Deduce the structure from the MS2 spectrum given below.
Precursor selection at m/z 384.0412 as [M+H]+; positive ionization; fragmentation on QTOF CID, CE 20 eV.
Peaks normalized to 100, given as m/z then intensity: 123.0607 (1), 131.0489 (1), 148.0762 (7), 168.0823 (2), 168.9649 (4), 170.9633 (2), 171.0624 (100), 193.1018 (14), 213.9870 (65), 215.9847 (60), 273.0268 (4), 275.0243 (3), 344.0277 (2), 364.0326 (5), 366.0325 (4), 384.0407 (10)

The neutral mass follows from [M+H]+ as 384.0412 - 1.0073 = 383.0339 Da.
The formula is C17H16BrF2NO2 (+1.8 ppm, RDBE 9).
Peak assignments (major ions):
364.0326 C17H16BrFNO2+, loss of hydrogen fluoride (FH)
171.0624 C9H9F2O+, loss of C8H8BrNO
168.9649 C7H6Br+, loss of C10H11F2NO2
148.0762 C9H10NO+, loss of C8H7BrF2O
Match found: C17H16BrF2NO2 / O=C(Cc1ccc(Br)cc1)NC(C)c1cccc(OC(F)F)c1
